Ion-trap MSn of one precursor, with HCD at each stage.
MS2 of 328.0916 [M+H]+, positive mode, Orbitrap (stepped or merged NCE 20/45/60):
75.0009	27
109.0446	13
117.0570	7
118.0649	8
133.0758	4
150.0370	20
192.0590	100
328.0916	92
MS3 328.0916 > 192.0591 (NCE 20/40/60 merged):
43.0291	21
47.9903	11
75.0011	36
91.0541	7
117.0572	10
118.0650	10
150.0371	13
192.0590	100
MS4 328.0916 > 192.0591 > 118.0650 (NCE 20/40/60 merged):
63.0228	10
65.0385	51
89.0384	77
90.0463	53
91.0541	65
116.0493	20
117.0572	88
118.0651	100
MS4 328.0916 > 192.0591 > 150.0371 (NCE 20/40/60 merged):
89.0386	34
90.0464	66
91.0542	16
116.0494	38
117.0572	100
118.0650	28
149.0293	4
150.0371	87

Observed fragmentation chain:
C17H15FN3OS+ -(C8H5FO)-> C9H10N3S+ -(CH2N2S)-> C8H8N+
C17H15FN3OS+ -(C8H5FO)-> C9H10N3S+ -(CH2N2)-> C8H8NS+
Q: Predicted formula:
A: C17H14FN3OS
Q: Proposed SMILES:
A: Cc1ccccc1-c1nnc(NC(=O)Cc2ccc(F)cc2)s1
